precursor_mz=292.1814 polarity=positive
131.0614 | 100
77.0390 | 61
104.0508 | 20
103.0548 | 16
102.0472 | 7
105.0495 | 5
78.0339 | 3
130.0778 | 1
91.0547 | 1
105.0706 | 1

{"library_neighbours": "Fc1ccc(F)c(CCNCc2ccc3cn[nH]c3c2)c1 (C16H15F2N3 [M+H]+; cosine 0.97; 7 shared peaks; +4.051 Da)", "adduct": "[M+H]+", "candidate_formulas": "C19H21N3 (+2.0 ppm), C18H26ClN (-4.3 ppm), C14H27FNO2P (-7.6 ppm); 11 CHNOPSFCl formulas within 10 ppm", "formula": "C19H21N3", "precursor_ion": "C19H22N3+", "diagnostic_ions": "77.0390 = phenyl", "smiles": "C1CN(Cc2ccc3cn[nH]c3c2)CC1c1ccccc1C", "name": "6-{[3-(2-methylphenyl)pyrrolidin-1-yl]methyl}-1H-indazole", "instrument": "Bruker timsTOF Pro 2", "collision_energy": "60 eV", "ccs": "177.7"}
